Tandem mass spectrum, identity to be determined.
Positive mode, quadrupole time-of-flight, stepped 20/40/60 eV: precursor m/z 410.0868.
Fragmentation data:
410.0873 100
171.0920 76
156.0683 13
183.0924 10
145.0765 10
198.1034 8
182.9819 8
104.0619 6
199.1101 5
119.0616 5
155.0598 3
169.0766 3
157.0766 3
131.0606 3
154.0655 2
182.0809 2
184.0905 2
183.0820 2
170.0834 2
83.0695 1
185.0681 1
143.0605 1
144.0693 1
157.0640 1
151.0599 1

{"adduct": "[M+H]+", "formula": "C21H20BrN3O", "smiles": "CC(C(=O)N1CC=C(c2c[nH]c3ncccc23)CC1)c1cccc(Br)c1", "name": "2-(3-bromophenyl)-1-(4-{1H-pyrrolo[2,3-b]pyridin-3-yl}-1,2,3,6-tetrahydropyridin-1-yl)propan-1-one"}
